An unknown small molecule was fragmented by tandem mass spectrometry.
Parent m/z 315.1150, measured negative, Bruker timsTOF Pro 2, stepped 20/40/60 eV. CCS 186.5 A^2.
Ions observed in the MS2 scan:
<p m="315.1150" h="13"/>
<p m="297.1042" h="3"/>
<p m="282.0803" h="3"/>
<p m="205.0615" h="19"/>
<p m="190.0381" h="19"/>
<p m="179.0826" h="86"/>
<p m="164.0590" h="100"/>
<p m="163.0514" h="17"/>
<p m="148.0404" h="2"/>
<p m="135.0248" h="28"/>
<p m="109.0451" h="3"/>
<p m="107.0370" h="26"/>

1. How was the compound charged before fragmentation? [M-H]-
2. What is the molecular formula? C17H17FN2O3
3. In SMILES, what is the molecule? CNC(=O)c1cc(OC)ccc1NC(=O)Cc1ccc(F)cc1
